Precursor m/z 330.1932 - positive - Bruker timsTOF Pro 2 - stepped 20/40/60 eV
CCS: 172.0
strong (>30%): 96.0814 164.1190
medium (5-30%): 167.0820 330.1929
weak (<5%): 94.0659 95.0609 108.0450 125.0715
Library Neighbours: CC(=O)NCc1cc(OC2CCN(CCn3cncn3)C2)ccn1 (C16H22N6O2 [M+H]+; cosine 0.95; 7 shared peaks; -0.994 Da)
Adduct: [M+H]+
Formula: C17H23N5O2
Precursor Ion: C17H24N5O2+
Fragments: 167.0820 C8H11N2O2+, 164.1190 C9H14N3+, 125.0715 C6H9N2O+, 108.0450 C6H6NO+, 96.0814 C6H10N+
Groups: amide; tertiary amine; pyridine; pyrrolidine; pyrazole
Smiles: C1CN(CCn2cccn2)CC1Oc1ccnc(CNC(C)=O)c1
